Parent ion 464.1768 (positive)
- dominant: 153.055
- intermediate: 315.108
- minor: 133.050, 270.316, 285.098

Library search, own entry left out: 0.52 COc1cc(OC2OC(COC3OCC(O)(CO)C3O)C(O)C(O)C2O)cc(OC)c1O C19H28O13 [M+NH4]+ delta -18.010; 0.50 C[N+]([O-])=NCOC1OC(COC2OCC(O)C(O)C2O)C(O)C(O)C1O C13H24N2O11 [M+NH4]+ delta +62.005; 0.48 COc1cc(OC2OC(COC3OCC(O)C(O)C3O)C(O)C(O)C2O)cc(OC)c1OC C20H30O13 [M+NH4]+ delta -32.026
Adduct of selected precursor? [M+NH4]+
Monoisotopic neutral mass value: 446.1424
Formula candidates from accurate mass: C21H20F6N2O2 (+0.2 ppm), C16H26F4N4O2S2 (-0.8 ppm), C19H26O12 (+1.2 ppm), C26H20F2N2O3 (-2.7 ppm), C16H23F5N4O3S (+4.2 ppm); 134 CHNOPSFCl formulas within 5 ppm
Write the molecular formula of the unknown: C19H26O12
What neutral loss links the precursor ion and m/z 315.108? C5H11NO4
Substructure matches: ketone; phenol; alcohol; glycoside; benzene ring
Assigned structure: CC(=O)c1ccc(OC2OCC(O)C(O)C2OC2(CO)OC(CO)C(O)C2O)c(O)c1
Which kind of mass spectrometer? Orbitrap ID-X
Collision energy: NCE 15%
